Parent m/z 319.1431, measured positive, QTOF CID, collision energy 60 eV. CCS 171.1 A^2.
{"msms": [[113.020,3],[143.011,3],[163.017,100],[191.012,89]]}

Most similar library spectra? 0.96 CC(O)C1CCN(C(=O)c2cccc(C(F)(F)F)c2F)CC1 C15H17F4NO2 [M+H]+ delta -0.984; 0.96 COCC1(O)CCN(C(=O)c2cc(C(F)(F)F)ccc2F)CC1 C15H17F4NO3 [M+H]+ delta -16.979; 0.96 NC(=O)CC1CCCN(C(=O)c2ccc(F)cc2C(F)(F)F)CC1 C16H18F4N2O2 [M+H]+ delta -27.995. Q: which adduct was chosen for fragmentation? [M+H]+. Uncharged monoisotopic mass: 318.1355. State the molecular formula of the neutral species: C15H18F4N2O. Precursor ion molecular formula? C15H19F4N2O+. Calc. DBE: 6. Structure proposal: CC(N)C1CCCN(C(=O)c2cc(C(F)(F)F)ccc2F)C1.
